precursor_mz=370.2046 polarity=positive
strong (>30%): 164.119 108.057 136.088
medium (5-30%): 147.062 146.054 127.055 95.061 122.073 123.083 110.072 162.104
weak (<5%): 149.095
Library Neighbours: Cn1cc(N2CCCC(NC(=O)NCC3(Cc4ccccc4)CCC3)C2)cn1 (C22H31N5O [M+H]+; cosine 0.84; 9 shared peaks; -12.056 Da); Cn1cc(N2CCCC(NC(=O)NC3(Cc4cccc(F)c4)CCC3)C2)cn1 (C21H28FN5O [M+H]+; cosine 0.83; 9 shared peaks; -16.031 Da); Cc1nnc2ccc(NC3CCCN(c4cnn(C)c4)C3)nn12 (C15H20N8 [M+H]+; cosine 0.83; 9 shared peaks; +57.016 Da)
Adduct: [M+H]+
Formula: C20H24FN5O
Fragments: 147.062 C10H8F+; 146.054 C10H7F+
Smiles: Cn1cc(N2CCCC(NC(=O)NC3C4Cc5cc(F)ccc5C43)C2)cn1
Instrument: Bruker timsTOF Pro 2
Collision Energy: 60 eV
Ccs: 194.9
